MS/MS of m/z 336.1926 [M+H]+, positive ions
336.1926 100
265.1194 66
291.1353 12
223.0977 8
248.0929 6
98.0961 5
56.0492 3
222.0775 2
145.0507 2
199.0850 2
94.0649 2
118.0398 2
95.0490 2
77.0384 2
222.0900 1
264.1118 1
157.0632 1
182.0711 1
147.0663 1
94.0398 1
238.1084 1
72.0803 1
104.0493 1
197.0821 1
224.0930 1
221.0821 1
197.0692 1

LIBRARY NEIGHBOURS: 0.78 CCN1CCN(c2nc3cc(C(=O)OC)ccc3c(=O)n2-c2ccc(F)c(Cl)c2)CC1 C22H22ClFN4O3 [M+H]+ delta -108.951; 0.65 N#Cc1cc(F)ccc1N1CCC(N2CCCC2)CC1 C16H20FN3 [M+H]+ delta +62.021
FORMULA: C18H21N7
FRAGMENTS: 291.1353 C16H15N6+, 265.1194 C14H13N6+, 248.0929 C14H10N5+, 98.0961 C6H12N+
NEUTRAL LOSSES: C2H7N (dimethylamine or ethylamine) to 291.1353
RDBE: 12
GROUPS: tertiary amine; aniline nitrogen; benzene ring; piperazine; pyrimidine
SMILES: CCN1CCN(c2nc(Nc3ccccc3)c3nccnc3n2)CC1
INSTRUMENT: Orbitrap ID-X, MSn scans merged into one pseudo-MS2
COLLISION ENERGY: NCE 15/20/40/45/60 merged
